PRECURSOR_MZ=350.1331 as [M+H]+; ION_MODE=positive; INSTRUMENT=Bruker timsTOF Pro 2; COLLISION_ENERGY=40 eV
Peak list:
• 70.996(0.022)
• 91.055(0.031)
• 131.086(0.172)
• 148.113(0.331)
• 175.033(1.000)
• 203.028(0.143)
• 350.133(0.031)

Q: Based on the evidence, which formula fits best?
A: C20H19N3OS
Q: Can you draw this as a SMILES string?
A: O=C(Cc1csc(-c2cccnc2)n1)N1CCC(c2ccccc2)C1
